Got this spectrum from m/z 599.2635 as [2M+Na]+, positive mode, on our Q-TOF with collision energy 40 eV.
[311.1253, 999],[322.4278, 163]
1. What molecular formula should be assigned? C15H17FN4O
